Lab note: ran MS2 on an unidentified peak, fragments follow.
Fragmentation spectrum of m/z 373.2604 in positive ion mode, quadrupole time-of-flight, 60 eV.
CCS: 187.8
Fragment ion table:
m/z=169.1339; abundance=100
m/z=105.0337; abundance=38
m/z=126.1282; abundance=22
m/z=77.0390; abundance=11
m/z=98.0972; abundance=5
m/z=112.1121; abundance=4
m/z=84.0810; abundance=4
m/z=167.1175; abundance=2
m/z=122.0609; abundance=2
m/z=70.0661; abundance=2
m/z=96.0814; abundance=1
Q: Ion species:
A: [M+H]+
Q: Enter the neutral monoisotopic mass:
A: 372.2525
Q: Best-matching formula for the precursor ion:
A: C21H33N4O2+
Q: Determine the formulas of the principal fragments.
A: 169.1339 C9H17N2O+; 126.1282 C8H16N+; 112.1121 C7H14N+; 105.0337 C7H5O+; 98.0972 C6H12N+; 84.0810 C5H10N+; 77.0390 C6H5+
Q: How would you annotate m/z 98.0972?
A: C6H12N+
Q: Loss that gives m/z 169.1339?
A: C12H16N2O
Q: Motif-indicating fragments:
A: 105.0337 = benzoyl, 84.0810 = tetrahydropyridinium (piperidine type), 77.0390 = phenyl
Q: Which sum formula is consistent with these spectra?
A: C21H32N4O2
Q: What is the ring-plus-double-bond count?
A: 8
Q: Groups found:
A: amide, tertiary amine, urea, benzene ring, piperidine
Q: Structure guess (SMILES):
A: C1CN(C)CCC1CCNC(=O)N1CCC(NC(=O)c2ccccc2)CC1
Q: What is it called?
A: 4-benzamido-N-[2-(1-methylpiperidin-4-yl)ethyl]piperidine-1-carboxamide
